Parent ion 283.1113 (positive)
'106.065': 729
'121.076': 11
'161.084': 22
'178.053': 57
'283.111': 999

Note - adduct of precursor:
[M+H]+
exact_mass_neutral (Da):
282.1038
Formula:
C13H18N2O3S
Major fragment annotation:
178.053 C6H12NO3S+, 106.065 C7H8N+
What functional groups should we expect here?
amide; sulfone; pyridine
Compound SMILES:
CC(NC(=O)C1(S(C)(=O)=O)CCC1)c1cccnc1
MS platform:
Orbitrap ID-X
Energy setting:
NCE 20
